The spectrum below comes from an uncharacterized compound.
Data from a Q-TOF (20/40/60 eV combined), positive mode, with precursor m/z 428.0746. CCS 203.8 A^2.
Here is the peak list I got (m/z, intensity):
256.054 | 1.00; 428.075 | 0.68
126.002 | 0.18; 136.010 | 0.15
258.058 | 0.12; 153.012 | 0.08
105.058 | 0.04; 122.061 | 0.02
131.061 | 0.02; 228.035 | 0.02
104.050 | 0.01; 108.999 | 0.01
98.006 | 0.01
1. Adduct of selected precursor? [M+H]+
2. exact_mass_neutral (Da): 427.0660
3. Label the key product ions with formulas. 256.054 C13H10N3OS+, 153.012 C6H5N2OS+, 136.010 C6H4N2S+, 105.058 C7H7N+
4. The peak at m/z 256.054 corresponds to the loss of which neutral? C7H8O3S
5. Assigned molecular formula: C20H17N3O4S2
6. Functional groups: methoxy; aniline nitrogen; sulfonamide; benzene ring; thiophene; pyrimidine
7. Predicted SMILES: COc1ccc(S(=O)(=O)N(C)c2ccc(Oc3ncnc4ccsc34)cc2)cc1
8. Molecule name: 4-methoxy-N-methyl-N-(4-{thieno[3,2-d]pyrimidin-4-yloxy}phenyl)benzene-1-sulfonamide
